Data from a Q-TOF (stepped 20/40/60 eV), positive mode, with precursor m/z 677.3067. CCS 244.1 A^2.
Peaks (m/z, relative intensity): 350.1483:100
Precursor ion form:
[2M+Na]+
Molecule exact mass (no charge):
327.1583
Identify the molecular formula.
C18H21N3O3
